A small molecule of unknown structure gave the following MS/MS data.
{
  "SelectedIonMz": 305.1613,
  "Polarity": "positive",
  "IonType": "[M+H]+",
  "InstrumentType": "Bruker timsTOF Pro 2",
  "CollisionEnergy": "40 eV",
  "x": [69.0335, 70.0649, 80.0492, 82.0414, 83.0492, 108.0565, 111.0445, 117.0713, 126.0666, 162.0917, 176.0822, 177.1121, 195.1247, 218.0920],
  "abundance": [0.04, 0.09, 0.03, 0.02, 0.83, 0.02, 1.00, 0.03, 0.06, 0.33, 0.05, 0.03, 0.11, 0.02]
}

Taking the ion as [M+H]+, the neutral mass is 305.1613 - 1.0073 = 304.1540 Da.
10 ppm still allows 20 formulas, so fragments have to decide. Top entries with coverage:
C15H20N4O3 +1.6 ppm, 100%
C9H21N8O2P +5.0 ppm, 98%
C13H19F3N4O +9.6 ppm, 98%
Candidate C15H20N4O3 preferred (+1.6 ppm, RDBE 8); candidates such as C9H21N8O2P achieve the same coverage only with more heteroatom kinds.
Fragment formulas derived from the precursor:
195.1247 C9H15N4O+, loss of C6H6O2
176.0822 C9H10N3O+, loss of C6H11NO2
162.0917 C10H12NO+, loss of C5H9N3O2
126.0666 C5H8N3O+, loss of C10H13NO2
111.0445 C6H7O2+, loss of C9H14N4O
83.0492 C5H7O+, loss of C10H14N4O2
70.0649 C4H8N+, loss of C11H13N3O3; pyrrolinium (proline/pyrrolidine immonium)
Substructure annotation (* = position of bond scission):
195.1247 *N1CCC(n2ccc(NC(C)=O)n2)C1
176.0822 *CCC(C*)n1ccc(NC(C)=O)n1
162.0917 *Cc1ccc(CN2CCC(*)C2)o1
126.0666 *n1ccc(NC(C)=O)n1
The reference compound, CC(=O)Nc1ccn(C2CCN(Cc3ccc(CO)o3)C2)n1, has the formula C15H20N4O3.
